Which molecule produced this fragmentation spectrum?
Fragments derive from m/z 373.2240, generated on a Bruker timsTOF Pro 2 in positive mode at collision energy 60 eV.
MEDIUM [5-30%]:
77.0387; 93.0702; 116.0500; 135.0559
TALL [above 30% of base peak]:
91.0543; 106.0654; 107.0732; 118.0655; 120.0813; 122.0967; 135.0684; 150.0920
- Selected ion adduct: [M+H]+
- Elemental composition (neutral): C20H28N4O3
- Deduced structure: CCn1nc2c(c1C(=O)NCc1c(C)cc(C)nc1OC)CC(C)OC2C
